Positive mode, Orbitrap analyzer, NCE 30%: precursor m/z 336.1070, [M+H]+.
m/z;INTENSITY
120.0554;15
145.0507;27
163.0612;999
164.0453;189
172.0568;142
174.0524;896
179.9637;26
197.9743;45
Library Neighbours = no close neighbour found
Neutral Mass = 335.0994
Formula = C15H12F3N5O
Fragments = 174.0524 C8H7F3N+; 163.0612 C7H7N4O+
Smiles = CC(NC(=O)c1ccnc2ccnn12)c1ccc(C(F)(F)F)nc1
